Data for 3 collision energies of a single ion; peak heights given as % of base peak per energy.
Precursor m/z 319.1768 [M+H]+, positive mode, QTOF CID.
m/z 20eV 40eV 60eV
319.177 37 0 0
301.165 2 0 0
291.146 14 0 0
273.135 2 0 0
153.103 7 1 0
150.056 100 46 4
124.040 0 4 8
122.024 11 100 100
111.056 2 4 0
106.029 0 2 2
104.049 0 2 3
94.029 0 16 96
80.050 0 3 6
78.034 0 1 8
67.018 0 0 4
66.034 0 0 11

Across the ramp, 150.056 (C8H8NO2+) is the base peak at the low end and 122.024 (C6H4NO2+) at the high end.
formula: C16H22N4O3
smiles: CCOc1ncccc1C(=O)NCCCc1nc(C(C)C)no1
